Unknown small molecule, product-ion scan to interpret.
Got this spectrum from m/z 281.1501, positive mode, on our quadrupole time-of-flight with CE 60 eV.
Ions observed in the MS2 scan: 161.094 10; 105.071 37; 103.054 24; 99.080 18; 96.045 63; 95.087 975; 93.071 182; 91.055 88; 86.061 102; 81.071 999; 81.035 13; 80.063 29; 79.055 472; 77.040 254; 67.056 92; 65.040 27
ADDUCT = [M+H]+
NEUTRAL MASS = 280.1423
FORMULA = C14H20N2O4
RDBE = 6
GROUPS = carboxylic acid, amide
SMILES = Cc1noc(C)c1NC(=O)CC1CCC(C(=O)O)CC1
